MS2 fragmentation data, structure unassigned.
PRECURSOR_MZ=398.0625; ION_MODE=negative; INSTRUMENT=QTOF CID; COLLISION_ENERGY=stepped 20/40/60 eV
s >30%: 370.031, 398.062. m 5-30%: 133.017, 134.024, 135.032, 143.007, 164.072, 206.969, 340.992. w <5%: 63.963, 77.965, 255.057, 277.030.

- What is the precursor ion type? [M-H]-
- Elemental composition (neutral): C18H19ClFNO4S
- What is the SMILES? CCOc1ccc2c(c1)C(NS(=O)(=O)Cc1ccc(F)c(Cl)c1)CCO2
